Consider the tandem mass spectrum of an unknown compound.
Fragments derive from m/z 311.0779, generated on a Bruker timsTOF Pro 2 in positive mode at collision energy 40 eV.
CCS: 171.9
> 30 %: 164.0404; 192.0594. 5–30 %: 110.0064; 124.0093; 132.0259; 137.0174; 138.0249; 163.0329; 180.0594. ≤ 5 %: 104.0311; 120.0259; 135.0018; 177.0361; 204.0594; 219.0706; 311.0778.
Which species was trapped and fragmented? [M+H]+
Neutral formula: C13H12F2N4OS
Canonical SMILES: CCc1nc(NCc2cc(C(F)F)on2)c2ccsc2n1
Compound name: N-{[5-(difluoromethyl)-1,2-oxazol-3-yl]methyl}-2-ethylthieno[2,3-d]pyrimidin-4-amine
